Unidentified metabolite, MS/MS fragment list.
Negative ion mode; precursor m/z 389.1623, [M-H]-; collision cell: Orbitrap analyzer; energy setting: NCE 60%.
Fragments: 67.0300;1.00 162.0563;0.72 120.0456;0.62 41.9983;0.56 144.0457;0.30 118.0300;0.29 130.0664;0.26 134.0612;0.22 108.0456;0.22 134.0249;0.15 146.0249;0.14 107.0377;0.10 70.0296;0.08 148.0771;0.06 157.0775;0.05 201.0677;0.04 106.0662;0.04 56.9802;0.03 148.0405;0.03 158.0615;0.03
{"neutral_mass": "390.1692", "precursor_ion": "C22H21N4O3-", "fragments": "162.0563 C9H8NO2-; 144.0457 C9H6NO-; 120.0456 C7H6NO-; 67.0300 C3H3N2-; 41.9983 CNO-", "diagnostic_ions": "41.9983 = cyanate", "formula": "C22H22N4O3", "rdbe": "14", "groups": "amide, lactam, benzene ring, imidazole", "smiles": "CC1Oc2ccccc2N(CC(=O)NCc2ccccc2Cn2ccnc2)C1=O"}
